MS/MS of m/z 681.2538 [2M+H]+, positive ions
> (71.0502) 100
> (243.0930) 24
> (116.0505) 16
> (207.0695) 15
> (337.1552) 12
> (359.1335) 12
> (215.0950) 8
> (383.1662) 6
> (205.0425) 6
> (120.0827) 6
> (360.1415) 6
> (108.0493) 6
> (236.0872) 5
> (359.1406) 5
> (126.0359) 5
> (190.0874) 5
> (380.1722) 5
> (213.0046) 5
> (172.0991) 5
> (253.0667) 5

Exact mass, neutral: 340.1223. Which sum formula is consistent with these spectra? C19H17FN2O3. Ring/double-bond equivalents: 12. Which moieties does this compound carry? amide, nitrile, benzene ring, aryl fluoride. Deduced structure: N#Cc1cccc(COc2ccc(NC(=O)C3CCCO3)cc2F)c1. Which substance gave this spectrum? N-{4-[(3-cyanophenyl)methoxy]-3-fluorophenyl}oxolane-2-carboxamide. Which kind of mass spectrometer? Bruker timsTOF Pro 2. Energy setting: 60 eV. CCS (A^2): 247.3.
